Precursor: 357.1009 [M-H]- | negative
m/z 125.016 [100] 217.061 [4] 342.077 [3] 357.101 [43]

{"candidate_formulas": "C11H20ClF5N2O3 (-0.2 ppm), C10H15FN10O2S (-0.7 ppm), C19H19ClN2O3 (-0.7 ppm), C10H21ClFN6O3P (-1.0 ppm), C13H19F4N2O3P (+3.4 ppm); 50 CHNOPSFCl formulas within 5 ppm", "formula": "C19H19ClN2O3", "fragments": "217.061 C11H9N2O3-, 125.016 C7H6Cl-", "groups": "amide; lactam; methoxy; benzene ring; aryl chloride", "smiles": "COc1ccc(NC(=O)Cc2ccc(Cl)cc2)cc1N1CCCC1=O", "instrument": "Orbitrap ID-X", "collision_energy": "NCE 20%"}
